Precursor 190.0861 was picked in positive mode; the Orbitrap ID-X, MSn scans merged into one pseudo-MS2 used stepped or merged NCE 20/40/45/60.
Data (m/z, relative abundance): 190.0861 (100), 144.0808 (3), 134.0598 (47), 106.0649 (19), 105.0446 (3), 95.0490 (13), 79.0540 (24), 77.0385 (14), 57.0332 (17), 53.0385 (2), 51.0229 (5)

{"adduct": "[M+H-H2O]+", "formula": "C11H13NO3", "smiles": "C(=O)(O)c1cccc(C)c1NC(=O)CC"}
